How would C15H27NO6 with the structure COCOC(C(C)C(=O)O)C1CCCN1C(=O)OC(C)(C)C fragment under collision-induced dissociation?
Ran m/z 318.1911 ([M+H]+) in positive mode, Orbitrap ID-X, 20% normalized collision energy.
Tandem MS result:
abundant at m/z 186.1123.
less abundant at m/z 156.1018 218.1386 230.1024.
